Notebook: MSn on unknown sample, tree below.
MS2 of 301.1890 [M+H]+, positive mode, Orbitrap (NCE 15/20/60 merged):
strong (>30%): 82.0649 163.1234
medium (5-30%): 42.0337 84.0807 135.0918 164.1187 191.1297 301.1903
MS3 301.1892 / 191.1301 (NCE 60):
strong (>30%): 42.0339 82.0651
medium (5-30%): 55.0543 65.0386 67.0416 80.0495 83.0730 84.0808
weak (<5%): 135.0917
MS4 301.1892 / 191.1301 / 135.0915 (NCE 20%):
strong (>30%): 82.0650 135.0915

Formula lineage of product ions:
C14H21N8+, minus C4H6N4 gives C10H15N4+, minus C2H4N2 gives C8H11N2+
1. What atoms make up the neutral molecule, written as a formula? C14H20N8
2. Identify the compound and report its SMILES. c1c(C2CC2)nnn1C1CCN(Cc2nnnn2C2CC2)C1
